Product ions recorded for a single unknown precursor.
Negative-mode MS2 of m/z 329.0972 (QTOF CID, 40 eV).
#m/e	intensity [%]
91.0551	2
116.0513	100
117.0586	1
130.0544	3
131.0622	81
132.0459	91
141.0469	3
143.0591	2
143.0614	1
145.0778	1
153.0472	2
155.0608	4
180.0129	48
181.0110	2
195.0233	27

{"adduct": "[M-H]-", "formula": "C17H18N2O3S", "rdbe": "10", "groups": "alcohol; nitrile; sulfonamide; benzene ring", "smiles": "Cc1cc(C#N)ccc1S(=O)(=O)NC(CO)Cc1ccccc1", "name": "4-cyano-N-[(2R)-1-hydroxy-3-phenylpropan-2-yl]-2-methylbenzene-1-sulfonamide"}
